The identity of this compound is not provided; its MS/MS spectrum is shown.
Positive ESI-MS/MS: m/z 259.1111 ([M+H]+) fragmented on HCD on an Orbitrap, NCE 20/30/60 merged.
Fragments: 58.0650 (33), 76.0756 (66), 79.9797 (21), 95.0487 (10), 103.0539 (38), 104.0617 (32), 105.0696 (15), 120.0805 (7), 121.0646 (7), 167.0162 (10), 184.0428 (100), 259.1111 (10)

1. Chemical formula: C11H18N2O3S
2. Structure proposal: N(CC(C)O)C(C)c1cccc(S(N)(=O)=O)c1
